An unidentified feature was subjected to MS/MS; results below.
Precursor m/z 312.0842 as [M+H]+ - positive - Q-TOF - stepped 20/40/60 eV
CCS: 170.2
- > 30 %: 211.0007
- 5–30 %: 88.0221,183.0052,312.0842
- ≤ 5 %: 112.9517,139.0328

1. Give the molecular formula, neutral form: C13H17N3O2S2
2. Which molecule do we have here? 2-(dimethylamino)-N-[(3S)-oxan-3-yl]thieno[2,3-d][1,3]thiazole-5-carboxamide
3. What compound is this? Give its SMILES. CN(C)c1nc2sc(C(=O)NC3CCCOC3)cc2s1
